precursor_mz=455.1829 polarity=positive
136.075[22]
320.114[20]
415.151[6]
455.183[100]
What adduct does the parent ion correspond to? [M+H]+
exact_mass_neutral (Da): 454.1753
Which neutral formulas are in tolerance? C19H27ClF4N4O2 (-0.5 ppm), C25H27F5S (+0.6 ppm), C25H22N6O3 (+0.6 ppm), C24H26F4O4 (-2.4 ppm), C19H32FO9P (-2.6 ppm); 119 CHNOPSFCl formulas within 5 ppm
Provide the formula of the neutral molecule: C25H22N6O3
Equivalents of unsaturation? 18
Candidate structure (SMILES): c1(=O)n(-c2ccc(Oc3ccccc3)cc2)c2c(N)ncnc2n1C1CCN(C(=O)C#CC)C1
Which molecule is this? Tirabrutinib
Instrument: Orbitrap ID-X
CE: 20% (normalized)
